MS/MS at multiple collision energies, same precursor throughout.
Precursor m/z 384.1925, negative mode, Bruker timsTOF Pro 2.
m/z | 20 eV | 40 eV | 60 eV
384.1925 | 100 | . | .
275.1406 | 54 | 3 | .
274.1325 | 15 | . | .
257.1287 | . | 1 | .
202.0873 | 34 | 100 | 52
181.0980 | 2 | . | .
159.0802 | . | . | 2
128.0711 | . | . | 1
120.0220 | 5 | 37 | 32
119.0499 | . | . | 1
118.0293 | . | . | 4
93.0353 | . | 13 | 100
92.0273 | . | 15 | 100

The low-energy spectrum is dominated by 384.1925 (C21H26N3O4-), the high-energy spectrum by 93.0353 (C6H5O-).
{"adduct": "[M-H]-", "formula": "C21H27N3O4", "smiles": "C(Oc1ccc(C(=O)NC2(C(=O)NCC)CCCC2)cc1)c1c(C)noc1C"}
